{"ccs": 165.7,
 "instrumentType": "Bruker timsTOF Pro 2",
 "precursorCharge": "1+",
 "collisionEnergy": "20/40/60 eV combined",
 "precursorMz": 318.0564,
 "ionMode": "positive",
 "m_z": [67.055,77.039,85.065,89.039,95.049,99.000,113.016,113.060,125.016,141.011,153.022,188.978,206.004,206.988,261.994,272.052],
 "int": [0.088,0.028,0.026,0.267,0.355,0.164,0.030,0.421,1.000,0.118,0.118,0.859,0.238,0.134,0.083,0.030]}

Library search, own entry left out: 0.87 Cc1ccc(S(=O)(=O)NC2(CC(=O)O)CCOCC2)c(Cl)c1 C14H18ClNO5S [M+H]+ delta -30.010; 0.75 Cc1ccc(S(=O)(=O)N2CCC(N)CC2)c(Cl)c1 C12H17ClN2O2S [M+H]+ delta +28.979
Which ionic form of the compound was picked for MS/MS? [M+H]+
Elemental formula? C13H16ClNO4S
Key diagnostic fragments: 125.016 = chlorobenzyl, 77.039 = phenyl
Inferred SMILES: C=C(C)CC(NS(=O)(=O)c1ccc(C)cc1Cl)C(=O)O
